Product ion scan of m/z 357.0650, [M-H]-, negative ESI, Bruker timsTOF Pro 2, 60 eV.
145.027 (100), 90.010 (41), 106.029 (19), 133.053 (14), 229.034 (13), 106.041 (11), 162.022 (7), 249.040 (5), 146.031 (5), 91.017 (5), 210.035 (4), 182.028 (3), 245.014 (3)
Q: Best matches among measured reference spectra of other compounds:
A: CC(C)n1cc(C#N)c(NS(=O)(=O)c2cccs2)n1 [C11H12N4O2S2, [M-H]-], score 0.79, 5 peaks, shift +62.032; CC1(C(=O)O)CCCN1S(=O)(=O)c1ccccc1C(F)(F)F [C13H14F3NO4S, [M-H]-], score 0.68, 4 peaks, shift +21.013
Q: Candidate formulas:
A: C10H19ClN4O6S (+2.5 ppm), C14H19ClF3O3P (+2.9 ppm), C14H13F3N4O2S (+3.2 ppm), C13H15FN4O5S (-6.8 ppm), C13H11N8O3P (+8.7 ppm); 136 CHNOPSFCl formulas within 10 ppm
Q: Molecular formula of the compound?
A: C14H13F3N4O2S
Q: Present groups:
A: nitrile, sulfonamide, benzene ring, pyrazole, trifluoromethyl
Q: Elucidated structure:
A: CC(C)n1cc(C#N)c(NS(=O)(=O)c2ccccc2C(F)(F)F)n1
